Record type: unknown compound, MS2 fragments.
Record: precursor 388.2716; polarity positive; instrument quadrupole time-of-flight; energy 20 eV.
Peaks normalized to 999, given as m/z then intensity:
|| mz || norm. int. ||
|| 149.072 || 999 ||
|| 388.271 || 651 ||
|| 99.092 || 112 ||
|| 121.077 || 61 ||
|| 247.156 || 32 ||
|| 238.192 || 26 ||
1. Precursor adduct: [M+H]+
2. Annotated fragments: 247.156 C13H19N4O+; 149.072 C8H9N2O+; 121.077 C7H9N2+; 99.092 C5H11N2+
3. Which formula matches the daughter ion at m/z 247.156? C13H19N4O+
4. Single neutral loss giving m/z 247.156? C8H15NO
5. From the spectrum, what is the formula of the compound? C21H33N5O2
6. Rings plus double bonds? 8
7. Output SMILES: CC1CCCC(NC(=O)CN2CCN(C(=O)c3cnn(C)c3C3CC3)CC2)C1
